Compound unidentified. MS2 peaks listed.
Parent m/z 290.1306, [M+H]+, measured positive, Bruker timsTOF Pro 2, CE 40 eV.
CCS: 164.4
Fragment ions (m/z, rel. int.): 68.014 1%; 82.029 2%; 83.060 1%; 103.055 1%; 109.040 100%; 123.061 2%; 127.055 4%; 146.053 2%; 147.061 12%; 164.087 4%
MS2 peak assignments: 164.087 C10H11FN+, 147.061 C10H8F+, 109.040 C5H5N2O+. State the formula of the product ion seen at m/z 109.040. C5H5N2O+. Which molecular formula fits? C15H16FN3O2. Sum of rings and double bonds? 9. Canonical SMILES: c1cc(C2CC(O)CN2C(=O)c2cn[nH]c2C)ccc1F.
